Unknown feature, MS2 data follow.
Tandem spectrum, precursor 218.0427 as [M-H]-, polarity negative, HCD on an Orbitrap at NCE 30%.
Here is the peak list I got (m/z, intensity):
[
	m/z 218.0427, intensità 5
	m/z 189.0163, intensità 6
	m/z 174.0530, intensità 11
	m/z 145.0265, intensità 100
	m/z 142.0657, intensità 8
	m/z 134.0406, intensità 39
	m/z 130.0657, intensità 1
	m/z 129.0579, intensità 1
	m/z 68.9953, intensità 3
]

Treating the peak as [M-H]- leaves a neutral of 218.0427 + 1.0073 = 219.0500 Da.
The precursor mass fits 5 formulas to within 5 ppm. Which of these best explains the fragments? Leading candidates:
C12H7F2NO +1.9 ppm, 23%
C7H5N7O2 -2.3 ppm, 69%
C9H8F3NO2 -3.4 ppm, 95%
C6H9N3O6 +3.8 ppm, 0%
Second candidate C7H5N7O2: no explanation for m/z 134.0406. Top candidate C9H8F3NO2: C8H5FN-.
The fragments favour C9H8F3NO2 (-3.4 ppm; RDBE 5).
Proposed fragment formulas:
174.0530 C8H7F3N-, loss of carbon dioxide (CO2)
145.0265 C7H4F3-, loss of C2H3NO2
134.0406 C8H5FN-, loss of CH2F2O2
Annotated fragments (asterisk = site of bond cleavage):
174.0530 *CNc1ccccc1C(F)(F)F
145.0265 *c1ccccc1C(F)(F)F
Everything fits FC(F)(F)c1ccccc1NCC(=O)O, a C9H8F3NO2 molecule.
